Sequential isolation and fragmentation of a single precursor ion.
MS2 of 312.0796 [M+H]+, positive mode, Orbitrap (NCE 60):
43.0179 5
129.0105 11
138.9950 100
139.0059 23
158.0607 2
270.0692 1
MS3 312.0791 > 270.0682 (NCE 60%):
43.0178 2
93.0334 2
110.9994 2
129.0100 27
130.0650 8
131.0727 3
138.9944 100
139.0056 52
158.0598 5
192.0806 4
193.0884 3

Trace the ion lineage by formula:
C18H15ClNO2+ -(C2H2O)-> C16H13ClNO+
1. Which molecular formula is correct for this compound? C18H14ClNO2
2. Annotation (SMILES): CC(=O)c1c(C)c(C(=O)c2ccc(Cl)cc2)n2ccccc12
3. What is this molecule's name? 1-[3-(4-chlorobenzoyl)-2-methyl-1-indolizinyl]ethanone
